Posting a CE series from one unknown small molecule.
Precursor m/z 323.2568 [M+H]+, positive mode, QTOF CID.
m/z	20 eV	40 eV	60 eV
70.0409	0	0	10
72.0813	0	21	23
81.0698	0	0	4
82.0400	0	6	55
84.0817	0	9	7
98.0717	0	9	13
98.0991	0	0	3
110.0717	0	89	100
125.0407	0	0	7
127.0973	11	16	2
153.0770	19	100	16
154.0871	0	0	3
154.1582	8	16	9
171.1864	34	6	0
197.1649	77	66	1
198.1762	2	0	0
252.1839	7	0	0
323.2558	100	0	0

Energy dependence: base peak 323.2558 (C16H31N6O+) at low CE -> 110.0717 (C5H8N3+) at high CE.
Fragments: 197.1649 C11H21N2O+, 171.1864 C10H23N2+, 154.1582 C10H20N+, 153.0770 C6H9N4O+, 127.0973 C5H11N4+, 110.0717 C5H8N3+, 98.0717 C4H8N3+, 82.0400 C3H4N3+
Formula: C16H30N6O
Smiles: CCn1cnnc1CNC(=O)NCC(CC(C)C)N1CCCC1
Name: 3-[(4-ethyl-4H-1,2,4-triazol-3-yl)methyl]-1-[4-methyl-2-(pyrrolidin-1-yl)pentyl]urea
